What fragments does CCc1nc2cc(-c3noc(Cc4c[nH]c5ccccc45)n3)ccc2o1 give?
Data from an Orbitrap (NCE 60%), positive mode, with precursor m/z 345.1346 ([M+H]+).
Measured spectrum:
[130.065, 89%] [145.040, 5%] [158.048, 7%]
[173.071, 100%] [188.082, 14%] [189.066, 16%]
